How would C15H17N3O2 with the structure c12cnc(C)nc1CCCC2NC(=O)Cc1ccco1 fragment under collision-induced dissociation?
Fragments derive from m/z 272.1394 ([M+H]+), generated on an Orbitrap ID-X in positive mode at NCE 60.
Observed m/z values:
dominant: 79.0542 / 106.0652 [C7H8N+] / 145.0763 [C9H9N2+] / 147.0920 [C9H11N2+]
intermediate: 95.0492 [C6H7O+] / 118.0653 [C8H8N+] / 132.0687 [C8H8N2+] / 189.0666
minor: 81.0335 [C5H5O+] / 83.0493 [C5H7O+] / 89.0387 / 116.0498 [C8H6N+] / 121.0764 [C7H9N2+] / 146.0843 [C9H10N2+]
